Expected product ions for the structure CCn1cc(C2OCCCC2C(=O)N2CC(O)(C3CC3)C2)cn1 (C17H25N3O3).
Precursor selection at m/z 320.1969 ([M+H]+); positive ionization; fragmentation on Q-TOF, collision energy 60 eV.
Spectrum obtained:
<pre>
MZ=77.0382 ab=0.77
MZ=80.0494 ab=0.51
MZ=81.0448 ab=1.00
MZ=95.0241 ab=0.69
MZ=109.0762 ab=0.93
MZ=119.0601 ab=0.33
MZ=123.0556 ab=0.45
MZ=147.0919 ab=0.32
</pre>
